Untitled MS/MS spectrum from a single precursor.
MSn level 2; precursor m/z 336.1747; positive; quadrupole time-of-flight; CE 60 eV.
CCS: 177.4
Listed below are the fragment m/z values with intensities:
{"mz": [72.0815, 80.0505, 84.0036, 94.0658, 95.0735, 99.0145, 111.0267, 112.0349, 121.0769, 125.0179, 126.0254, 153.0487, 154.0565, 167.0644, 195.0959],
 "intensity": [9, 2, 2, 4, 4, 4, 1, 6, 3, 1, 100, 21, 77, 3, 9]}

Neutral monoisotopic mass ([M+H]+): 336.1747 - 1.0073 = 335.1674 Da
Filtering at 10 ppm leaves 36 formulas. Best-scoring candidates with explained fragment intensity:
C10H25N9S2 0.0 ppm, 95%
C17H25N3O2S +2.0 ppm, 95%
C12H26ClN7S +4.6 ppm, 95%
C12H23F2N7S -8.8 ppm, 95%
C15H24F3N3S +9.3 ppm, 95%
Fragment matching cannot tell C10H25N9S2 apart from C17H25N3O2S; the correct formula is C17H25N3O2S (+2.0 ppm, RDBE 7).
Subformula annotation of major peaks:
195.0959 C10H15N2S+, loss of C7H11NO2
154.0565 C7H10N2S+, loss of C10H16NO2
153.0487 C7H9N2S+, loss of C10H17NO2
99.0145 C4H5NS+, loss of C13H21N2O2
95.0735 C6H9N+, loss of C11H17N2O2S
94.0658 C6H8N+, loss of C11H18N2O2S
72.0815 C4H10N+, loss of C13H16N2O2S; valine immonium
Substructures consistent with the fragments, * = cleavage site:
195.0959 *N(CC=C)c1nc2c(s1)CCCC2
154.0565 *N(*)c1nc2c(s1)CCCC2
153.0487 *N(*)c1nc2c(s1)CCCC2
72.0815 *NC(*)C(C)C
On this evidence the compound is 2-acetamido-3-methyl-N-(prop-2-en-1-yl)-N-(4,5,6,7-tetrahydro-1,3-benzothiazol-2-yl)butanamide (C17H25N3O2S), SMILES N(C(C)=O)C(C(=O)N(CC=C)c1nc2c(s1)CCCC2)C(C)C.
